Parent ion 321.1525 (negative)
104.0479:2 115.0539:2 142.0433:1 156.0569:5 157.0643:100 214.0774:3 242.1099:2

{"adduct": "[M-H]-", "formula": "C19H19FN4", "precursor_ion": "C19H18FN4-", "smiles": "Fc1cccc(C2(CNC(c3cccnc3)c3ncc[nH]3)CC2)c1", "instrument": "Bruker timsTOF Pro 2", "collision_energy": "40 eV", "ccs": "189.7"}
